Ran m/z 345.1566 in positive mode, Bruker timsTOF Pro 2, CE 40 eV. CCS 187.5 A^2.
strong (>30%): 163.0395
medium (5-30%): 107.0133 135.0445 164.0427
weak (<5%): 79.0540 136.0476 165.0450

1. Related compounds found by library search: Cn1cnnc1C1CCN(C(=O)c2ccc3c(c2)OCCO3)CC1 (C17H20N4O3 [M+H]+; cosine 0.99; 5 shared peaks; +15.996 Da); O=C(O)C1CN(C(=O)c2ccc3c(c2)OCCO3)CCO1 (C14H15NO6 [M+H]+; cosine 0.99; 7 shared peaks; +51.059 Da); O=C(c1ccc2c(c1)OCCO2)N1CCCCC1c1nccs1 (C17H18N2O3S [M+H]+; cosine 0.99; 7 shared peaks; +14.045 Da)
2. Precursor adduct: [M+H]+
3. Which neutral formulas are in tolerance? C14H29FO4S2 (+0.6 ppm), C17H20N4O4 (+2.5 ppm), C13H28O8S (-3.4 ppm), C18H21FN4S (+6.5 ppm), C14H30ClO5P (-7.6 ppm); 60 CHNOPSFCl formulas within 10 ppm
4. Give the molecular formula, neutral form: C17H20N4O4
5. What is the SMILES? Cc1nc(CN2CCN(C(=O)c3ccc4c(c3)OCCO4)CC2)no1
